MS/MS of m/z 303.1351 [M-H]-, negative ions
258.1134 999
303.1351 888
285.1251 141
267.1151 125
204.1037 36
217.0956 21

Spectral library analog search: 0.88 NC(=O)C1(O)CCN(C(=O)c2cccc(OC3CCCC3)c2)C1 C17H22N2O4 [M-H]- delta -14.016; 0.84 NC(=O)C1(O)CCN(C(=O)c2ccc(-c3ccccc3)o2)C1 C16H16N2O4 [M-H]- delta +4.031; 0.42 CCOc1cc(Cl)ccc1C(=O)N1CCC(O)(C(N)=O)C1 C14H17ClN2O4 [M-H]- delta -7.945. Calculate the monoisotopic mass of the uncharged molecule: 304.1423. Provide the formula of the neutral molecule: C16H20N2O4. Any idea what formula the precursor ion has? C16H19N2O4-. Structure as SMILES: COc1cccc(C2(C(=O)N3CCC(O)(C(N)=O)C3)CC2)c1. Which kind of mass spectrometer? Bruker timsTOF Pro 2. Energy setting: 20 eV. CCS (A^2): 171.2.
